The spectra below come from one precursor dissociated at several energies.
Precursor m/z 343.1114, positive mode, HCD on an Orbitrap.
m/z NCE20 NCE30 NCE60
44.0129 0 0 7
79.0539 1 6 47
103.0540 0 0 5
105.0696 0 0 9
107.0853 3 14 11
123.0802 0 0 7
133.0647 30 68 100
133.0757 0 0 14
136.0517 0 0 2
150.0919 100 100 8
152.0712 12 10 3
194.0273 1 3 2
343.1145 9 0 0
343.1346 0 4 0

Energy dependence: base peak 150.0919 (C9H12NO+) at low CE -> 133.0647 (C9H9O+) at high CE.
Fragmented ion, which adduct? [M+H]+
Based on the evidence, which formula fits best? C18H18N2O3S
2D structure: CCc1ccc(C(=O)NC(=S)Nc2ccc3c(c2)OCCO3)cc1
Assigned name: N-(2,3-dihydro-1,4-benzodioxin-6-ylcarbamothioyl)-4-ethylbenzamide
